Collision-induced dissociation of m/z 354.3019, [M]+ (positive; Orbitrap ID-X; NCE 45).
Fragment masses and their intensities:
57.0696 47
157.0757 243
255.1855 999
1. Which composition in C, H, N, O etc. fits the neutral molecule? C24H38N2+
2. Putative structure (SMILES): CCCCCCC[n+]1ccc(-c2cc[n+](CCCCCCC)cc2)cc1
3. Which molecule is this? 1,1'-diheptyl-4,4'-bipyridinium
